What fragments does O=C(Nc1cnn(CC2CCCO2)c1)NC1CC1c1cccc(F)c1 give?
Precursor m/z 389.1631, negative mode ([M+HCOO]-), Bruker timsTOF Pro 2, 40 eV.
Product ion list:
- large [over 30%]: 108.021 [C4H2N3O-]	148.056 [C9H7FN-]	150.072 [C9H9FN-]	176.052 [C10H7FNO-]
- medium [5 to 30%]: 81.032	95.033	167.103	192.080
CCS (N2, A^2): 202.8
